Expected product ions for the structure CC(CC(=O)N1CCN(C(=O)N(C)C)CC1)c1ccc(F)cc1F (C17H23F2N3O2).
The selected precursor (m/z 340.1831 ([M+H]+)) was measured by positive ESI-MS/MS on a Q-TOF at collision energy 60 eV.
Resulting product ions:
MZ,rel. int.
72.045,0.282
75.024,0.051
101.039,0.570
113.071,0.281
121.045,0.653
127.036,0.151
129.045,0.061
141.052,1.000
Collision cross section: 173.4
